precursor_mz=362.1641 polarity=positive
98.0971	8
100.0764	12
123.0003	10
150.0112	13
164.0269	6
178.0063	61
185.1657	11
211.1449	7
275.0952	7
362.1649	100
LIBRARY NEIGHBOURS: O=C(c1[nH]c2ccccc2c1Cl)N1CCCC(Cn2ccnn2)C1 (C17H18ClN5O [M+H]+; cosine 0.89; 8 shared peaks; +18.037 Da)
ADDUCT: [M+H]+
FORMULA: C19H24ClN3O2
FRAGMENTS: 178.0063 C9H5ClNO+; 150.0112 C8H5ClN+; 100.0764 C5H10NO+
DIAGNOSTIC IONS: 100.0764 = methylene-morpholinium
GROUPS: amide, tertiary amine, benzene ring, indole, piperidine, morpholine, aryl chloride
SMILES: O=C(c1cc2ccc(Cl)cc2[nH]1)N1CCCC(CN2CCOCC2)C1
NAME: 6-chloro-2-[(3R)-3-[(morpholin-4-yl)methyl]piperidine-1-carbonyl]-1H-indole
INSTRUMENT: Bruker timsTOF Pro 2
COLLISION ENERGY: 20/40/60 eV combined
CCS: 188.7
